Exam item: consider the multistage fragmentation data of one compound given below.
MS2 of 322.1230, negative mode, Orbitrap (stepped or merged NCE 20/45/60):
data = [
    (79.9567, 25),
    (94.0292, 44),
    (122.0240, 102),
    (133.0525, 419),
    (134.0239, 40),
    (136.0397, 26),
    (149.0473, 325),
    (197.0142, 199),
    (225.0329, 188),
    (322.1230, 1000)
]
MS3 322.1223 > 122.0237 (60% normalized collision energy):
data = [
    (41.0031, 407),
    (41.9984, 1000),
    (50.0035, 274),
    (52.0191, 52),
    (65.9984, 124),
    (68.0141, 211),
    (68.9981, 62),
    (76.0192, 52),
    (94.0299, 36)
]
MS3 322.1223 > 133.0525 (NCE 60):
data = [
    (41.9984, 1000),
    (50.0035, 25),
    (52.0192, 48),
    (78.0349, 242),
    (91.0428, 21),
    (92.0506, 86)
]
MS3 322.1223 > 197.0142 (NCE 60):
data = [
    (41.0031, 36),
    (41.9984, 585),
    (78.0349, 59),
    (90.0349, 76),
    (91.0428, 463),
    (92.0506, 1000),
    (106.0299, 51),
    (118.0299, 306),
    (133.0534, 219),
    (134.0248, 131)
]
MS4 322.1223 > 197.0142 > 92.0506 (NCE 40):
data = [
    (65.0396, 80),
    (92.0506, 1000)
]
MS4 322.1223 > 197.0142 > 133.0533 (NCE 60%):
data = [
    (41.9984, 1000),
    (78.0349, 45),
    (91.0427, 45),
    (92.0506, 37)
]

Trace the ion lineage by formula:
C15H20N3O3S- -(C7H13N2O2S)-> C8H7NO-
C15H20N3O3S- -(C7H13N2)-> C8H7NO3S- -(C2HO3S)-> C6H6N-
C15H20N3O3S- -(C7H13N2)-> C8H7NO3S- -(O2S)-> C8H7NO-
Which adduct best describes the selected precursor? [M-H]-. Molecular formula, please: C15H21N3O3S. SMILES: CC(=O)Nc1ccc(S(=O)(=O)N2CC(N3CCCC3)C2)cc1.
